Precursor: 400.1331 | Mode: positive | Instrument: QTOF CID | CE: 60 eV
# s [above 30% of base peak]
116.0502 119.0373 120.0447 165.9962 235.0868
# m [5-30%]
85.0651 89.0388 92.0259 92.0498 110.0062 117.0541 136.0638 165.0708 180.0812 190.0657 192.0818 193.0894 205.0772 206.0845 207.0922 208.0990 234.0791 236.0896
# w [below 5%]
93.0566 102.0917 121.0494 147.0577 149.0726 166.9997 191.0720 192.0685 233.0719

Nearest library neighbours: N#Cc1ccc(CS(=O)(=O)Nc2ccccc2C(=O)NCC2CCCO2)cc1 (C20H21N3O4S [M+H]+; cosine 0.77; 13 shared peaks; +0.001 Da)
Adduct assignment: [M+H]+
What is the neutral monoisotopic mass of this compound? 399.1253
Write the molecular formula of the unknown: C20H21N3O4S
What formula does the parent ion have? C20H22N3O4S+
Annotation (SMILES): N#Cc1ccccc1CS(=O)(=O)Nc1ccccc1C(=O)NCC1CCCO1
Annotated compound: 2-[(2-cyanophenyl)methanesulfonamido]-N-[(oxolan-2-yl)methyl]benzamide
